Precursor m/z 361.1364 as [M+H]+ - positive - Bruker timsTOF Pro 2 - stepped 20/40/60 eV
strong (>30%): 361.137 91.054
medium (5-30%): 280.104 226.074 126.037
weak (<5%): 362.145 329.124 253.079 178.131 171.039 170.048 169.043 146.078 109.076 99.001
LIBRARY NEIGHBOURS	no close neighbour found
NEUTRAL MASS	360.1285
FORMULA	C19H18F2N2O3
FRAGMENTS	170.048 C10H6N2O+; 91.054 C7H7+
DIAGNOSTIC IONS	91.054 = benzyl/tropylium
SMILES	O=C(c1cccc(N2CCOC2=O)c1)N(Cc1ccccc1)CC(F)F
NAME	N-benzyl-N-(2,2-difluoroethyl)-3-(2-oxo-1,3-oxazolidin-3-yl)benzamide
